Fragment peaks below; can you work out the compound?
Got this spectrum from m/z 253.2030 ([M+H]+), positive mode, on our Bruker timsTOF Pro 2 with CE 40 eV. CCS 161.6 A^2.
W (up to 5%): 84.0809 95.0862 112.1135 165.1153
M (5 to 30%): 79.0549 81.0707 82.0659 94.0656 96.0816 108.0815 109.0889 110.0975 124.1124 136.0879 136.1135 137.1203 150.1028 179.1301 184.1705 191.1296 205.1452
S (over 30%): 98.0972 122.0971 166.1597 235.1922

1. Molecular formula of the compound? C13H24N4O
2. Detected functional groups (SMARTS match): alcohol, tertiary amine, piperidine
3. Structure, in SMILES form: CCC(C)(O)CN1CCC(Cn2cncn2)CC1
